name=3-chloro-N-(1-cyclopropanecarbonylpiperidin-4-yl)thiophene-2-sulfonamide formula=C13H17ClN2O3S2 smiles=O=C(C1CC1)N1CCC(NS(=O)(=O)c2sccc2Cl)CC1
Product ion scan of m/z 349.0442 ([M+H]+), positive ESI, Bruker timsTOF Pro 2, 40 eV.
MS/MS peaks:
 mass/charge    INTENSITY   annotation
     69.0345           14       C4H5O+
     82.0661            2       C5H8N+
     83.0505            2       C5H7O+
     84.0814          100      C5H10N+
    110.0611            4      C6H8NO+
    152.1073            6     C9H14NO+
    163.0533            3  C5H11N2O2S+
    281.0181            9 C9H14ClN2O2S2+
CCS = 170.9
